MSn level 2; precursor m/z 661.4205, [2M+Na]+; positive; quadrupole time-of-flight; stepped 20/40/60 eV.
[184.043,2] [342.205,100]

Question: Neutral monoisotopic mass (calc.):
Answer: 319.2147
Question: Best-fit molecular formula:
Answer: C19H29NO3
Question: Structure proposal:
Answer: C(=O)(CC(C)C)NCC1(c2ccc(OCC)cc2)CCOCC1
